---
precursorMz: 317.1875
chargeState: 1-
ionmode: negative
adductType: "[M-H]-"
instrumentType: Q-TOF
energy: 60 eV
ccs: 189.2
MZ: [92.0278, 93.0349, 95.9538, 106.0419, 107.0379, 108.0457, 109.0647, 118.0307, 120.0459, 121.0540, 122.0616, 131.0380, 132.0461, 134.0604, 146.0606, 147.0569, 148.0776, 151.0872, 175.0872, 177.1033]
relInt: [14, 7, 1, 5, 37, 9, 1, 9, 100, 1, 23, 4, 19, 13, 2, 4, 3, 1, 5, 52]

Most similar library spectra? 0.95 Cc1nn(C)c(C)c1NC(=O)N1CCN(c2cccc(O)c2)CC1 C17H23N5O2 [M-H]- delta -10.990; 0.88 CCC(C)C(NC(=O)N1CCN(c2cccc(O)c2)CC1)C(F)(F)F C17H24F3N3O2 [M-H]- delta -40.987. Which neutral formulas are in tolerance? C18H26N2O3 (+1.4 ppm), C12H27N6O2P (+4.6 ppm), C14H22N8O (+9.8 ppm); 17 CHNOPSFCl formulas within 10 ppm. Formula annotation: C18H26N2O3. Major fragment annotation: 177.1033 C10H13N2O-, 120.0459 C7H6NO-, 107.0379 C6H5NO-. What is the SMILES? O=C(C(O)C1CCCCC1)N1CCN(c2cccc(O)c2)CC1.
